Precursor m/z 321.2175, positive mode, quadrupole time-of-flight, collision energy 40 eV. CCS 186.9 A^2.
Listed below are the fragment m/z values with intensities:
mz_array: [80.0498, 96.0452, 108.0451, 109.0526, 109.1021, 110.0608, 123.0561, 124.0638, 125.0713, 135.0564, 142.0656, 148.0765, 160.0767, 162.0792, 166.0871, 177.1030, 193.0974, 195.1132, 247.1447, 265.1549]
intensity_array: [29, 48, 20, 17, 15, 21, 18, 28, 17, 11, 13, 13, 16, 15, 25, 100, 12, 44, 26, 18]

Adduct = [M+H]+
Formula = C18H28N2O3
Smiles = CC1(C)CC(NCc2ccnc(OC3CCOC3)c2)C(C)(C)O1
